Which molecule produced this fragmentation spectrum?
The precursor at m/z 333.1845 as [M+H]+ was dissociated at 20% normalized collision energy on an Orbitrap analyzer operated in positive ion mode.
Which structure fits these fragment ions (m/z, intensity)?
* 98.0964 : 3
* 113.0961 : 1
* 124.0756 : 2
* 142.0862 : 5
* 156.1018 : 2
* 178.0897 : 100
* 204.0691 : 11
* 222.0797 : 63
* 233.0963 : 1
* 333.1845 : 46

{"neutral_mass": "332.1770", "precursor_ion": "C15H29N2O4S+", "fragments": "204.0691 C8H14NO3S+; 178.0897 C7H16NO2S+; 142.0862 C7H12NO2+; 98.0964 C6H12N+", "formula": "C15H28N2O4S", "rdbe": "3", "groups": "sulfone, urea", "smiles": "C1CC(CCNC(=O)N2CCCC(S(C)(=O)=O)CC2)CCO1"}
